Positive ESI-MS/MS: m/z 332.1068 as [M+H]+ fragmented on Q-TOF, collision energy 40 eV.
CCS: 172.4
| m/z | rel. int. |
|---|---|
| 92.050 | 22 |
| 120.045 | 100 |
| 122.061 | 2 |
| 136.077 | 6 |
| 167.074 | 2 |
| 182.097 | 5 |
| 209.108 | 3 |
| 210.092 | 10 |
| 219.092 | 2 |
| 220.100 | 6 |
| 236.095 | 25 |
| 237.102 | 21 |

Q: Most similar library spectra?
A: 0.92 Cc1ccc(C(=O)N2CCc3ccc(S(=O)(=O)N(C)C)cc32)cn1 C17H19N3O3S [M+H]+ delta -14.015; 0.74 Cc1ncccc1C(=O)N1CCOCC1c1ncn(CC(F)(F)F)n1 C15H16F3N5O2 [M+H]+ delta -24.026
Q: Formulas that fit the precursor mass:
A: C16H17N3O3S (+1.4 ppm), C13H18FN3O4S (-2.1 ppm), C12H16F2N5O2P (-4.4 ppm); 66 CHNOPSFCl formulas within 10 ppm
Q: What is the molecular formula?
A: C16H17N3O3S
Q: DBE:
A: 10
Q: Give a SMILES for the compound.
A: CNS(=O)(=O)c1ccc2c(c1)N(C(=O)c1ccc(C)nc1)CC2
